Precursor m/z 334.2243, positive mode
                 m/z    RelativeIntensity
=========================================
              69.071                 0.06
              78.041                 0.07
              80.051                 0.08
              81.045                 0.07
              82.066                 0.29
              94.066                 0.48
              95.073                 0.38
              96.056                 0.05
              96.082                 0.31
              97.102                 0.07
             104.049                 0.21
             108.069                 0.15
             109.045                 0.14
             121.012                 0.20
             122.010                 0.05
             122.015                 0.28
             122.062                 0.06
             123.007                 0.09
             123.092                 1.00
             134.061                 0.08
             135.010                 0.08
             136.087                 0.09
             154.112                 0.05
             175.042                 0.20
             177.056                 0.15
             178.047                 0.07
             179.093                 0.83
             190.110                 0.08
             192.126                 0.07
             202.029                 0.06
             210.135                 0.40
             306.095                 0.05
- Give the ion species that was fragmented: [M+H]+
- Predicted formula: C17H27N5O2
- Annotated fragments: 210.135 C9H16N5O+; 179.093 C8H11N4O+; 108.069 C6H8N2+; 104.049 C7H6N+; 96.082 C6H10N+; 95.073 C6H9N+; 94.066 C6H8N+; 82.066 C5H8N+
- Compound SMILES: CCC1CCCC1C(=O)N1CCC(c2n[nH]c(C(=O)NC)n2)CC1
- What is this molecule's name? 3-[1-(2-ethylcyclopentanecarbonyl)piperidin-4-yl]-N-methyl-1H-1,2,4-triazole-5-carboxamide
- MS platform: Bruker timsTOF Pro 2
- Energy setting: 60 eV
- CCS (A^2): 176.8
